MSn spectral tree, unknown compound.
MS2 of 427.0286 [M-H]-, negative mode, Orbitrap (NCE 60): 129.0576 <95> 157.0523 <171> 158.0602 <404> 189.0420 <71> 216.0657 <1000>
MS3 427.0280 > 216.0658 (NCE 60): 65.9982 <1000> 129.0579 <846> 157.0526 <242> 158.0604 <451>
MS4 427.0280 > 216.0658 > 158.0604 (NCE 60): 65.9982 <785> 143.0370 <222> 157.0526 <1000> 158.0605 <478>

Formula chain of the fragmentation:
C20H16BrN2O4- -(C8H6BrNO)-> C12H10NO3- -(C2H2O2)-> C10H8NO-
1. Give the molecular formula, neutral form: C20H17BrN2O4
2. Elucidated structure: O=C(COc1cc(C(=O)OC)nc2ccc(C)cc12)Nc1ccc(Br)cc1
